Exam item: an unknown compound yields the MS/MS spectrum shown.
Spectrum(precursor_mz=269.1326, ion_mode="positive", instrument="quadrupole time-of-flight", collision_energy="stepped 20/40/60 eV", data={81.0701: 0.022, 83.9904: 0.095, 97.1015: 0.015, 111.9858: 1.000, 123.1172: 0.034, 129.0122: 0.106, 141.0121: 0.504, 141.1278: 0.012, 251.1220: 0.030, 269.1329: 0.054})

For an [M+H]+ ion, the uncharged species has mass 269.1326 - 1.0073 = 268.1253 Da.
We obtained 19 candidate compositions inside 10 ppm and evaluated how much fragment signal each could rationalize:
C13H20N2O2S +2.9 ppm, 100%
C12H22ClFO3 +4.4 ppm, 37%
C11H22FO4P +5.0 ppm, 34%
C8H21ClN6S +6.1 ppm, 63%
C10H18F2N2O4 +6.9 ppm, 6%
Anyone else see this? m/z 123.1172 fits C9H15+ from C13H20N2O2S but nothing from C8H21ClN6S.
Of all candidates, C13H20N2O2S explains the product ions best (+2.9 ppm, RDBE 5).
Peak-by-peak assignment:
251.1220 C13H19N2OS+, loss of water (H2O)
141.0121 C5H5N2OS+, loss of C8H16O
129.0122 C4H5N2OS+, loss of C9H16O
123.1172 C9H15+, loss of C4H6N2O2S
111.9858 C4H2NOS+, loss of C9H19NO
83.9904 C3H2NS+, loss of C10H19NO2
Product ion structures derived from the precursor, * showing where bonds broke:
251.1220 *CCC(CNC(=O)c1cscn1)C(*)C(C)(C)C
141.0121 *CNC(=O)c1cscn1
129.0122 *NC(=O)c1cscn1
111.9858 *C(=O)c1cscn1
With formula C13H20N2O2S, the structure that explains the spectrum is CC(C)(C)C1OCCC1CNC(=O)c1cscn1.
